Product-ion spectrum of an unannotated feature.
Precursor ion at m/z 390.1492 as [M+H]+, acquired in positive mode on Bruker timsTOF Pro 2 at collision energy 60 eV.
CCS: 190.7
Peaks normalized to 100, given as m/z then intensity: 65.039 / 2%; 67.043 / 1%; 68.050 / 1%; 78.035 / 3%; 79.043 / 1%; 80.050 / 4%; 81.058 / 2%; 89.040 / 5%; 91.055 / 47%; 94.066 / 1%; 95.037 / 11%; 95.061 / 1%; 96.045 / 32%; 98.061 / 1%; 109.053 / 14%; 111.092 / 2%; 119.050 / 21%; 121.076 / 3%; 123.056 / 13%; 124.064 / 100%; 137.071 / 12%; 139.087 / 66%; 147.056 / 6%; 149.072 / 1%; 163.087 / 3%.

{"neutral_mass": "389.1409", "precursor_ion": "C19H24N3O4S+", "fragments": "139.087 C7H11N2O+, 124.064 C6H8N2O+, 91.055 C7H7+", "formula": "C19H23N3O4S", "rdbe": "10", "groups": "aniline nitrogen, sulfonamide, benzene ring, pyridine, pyrrolidine", "smiles": "CN(C)c1ncccc1OC1CCN(S(=O)(=O)c2ccc3c(c2)COC3)C1", "name": "3-{[1-(1,3-dihydro-2-benzofuran-5-sulfonyl)pyrrolidin-3-yl]oxy}-N,N-dimethylpyridin-2-amine"}
